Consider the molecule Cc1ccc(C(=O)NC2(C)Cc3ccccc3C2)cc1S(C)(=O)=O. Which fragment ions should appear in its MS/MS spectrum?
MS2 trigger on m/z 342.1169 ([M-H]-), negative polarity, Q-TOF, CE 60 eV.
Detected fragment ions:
mz 78.9863 intensity 1000, mz 63.9629 intensity 217, mz 106.0418 intensity 156, mz 162.0015 intensity 66, mz 137.0060 intensity 65, mz 134.0051 intensity 54, mz 129.0710 intensity 38, mz 154.0090 intensity 34, mz 115.0412 intensity 31, mz 130.0667 intensity 28, mz 204.0940 intensity 22, mz 158.0584 intensity 22
Collision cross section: 188.6
